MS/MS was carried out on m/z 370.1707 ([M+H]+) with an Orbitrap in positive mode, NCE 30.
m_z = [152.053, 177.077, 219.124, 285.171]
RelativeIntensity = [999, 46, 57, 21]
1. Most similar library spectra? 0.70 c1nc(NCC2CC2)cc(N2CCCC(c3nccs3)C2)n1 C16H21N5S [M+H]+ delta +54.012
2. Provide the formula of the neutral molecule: C19H23N5OS
3. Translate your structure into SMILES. Cc1cc(C(=O)NC2(c3nccs3)CCCC2)c2cnn(C(C)C)c2n1
